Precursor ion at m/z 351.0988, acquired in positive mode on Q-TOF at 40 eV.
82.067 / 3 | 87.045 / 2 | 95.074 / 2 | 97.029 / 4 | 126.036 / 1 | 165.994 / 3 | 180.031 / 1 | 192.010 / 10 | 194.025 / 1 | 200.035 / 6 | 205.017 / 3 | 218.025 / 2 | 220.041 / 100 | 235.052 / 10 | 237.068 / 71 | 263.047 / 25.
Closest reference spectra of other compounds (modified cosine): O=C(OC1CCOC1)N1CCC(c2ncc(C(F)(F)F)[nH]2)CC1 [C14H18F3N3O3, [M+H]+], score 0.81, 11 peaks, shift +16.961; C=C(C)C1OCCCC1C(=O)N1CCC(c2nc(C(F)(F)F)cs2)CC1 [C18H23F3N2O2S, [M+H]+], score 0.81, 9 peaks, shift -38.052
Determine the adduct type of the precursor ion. [M+H]+
Possible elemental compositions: C14H17F3N2O3S (+0.9 ppm), C9H12F6N6O2 (-3.1 ppm), C17H14N6OS (-9.9 ppm); 114 CHNOPSFCl formulas within 10 ppm
Candidate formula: C14H17F3N2O3S
Give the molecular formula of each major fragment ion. 263.047 C10H10F3N2OS+; 97.029 C5H5O2+
Tentative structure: C1CN(C(=O)C2(O)CCOC2)CCC1c1nc(C(F)(F)F)cs1
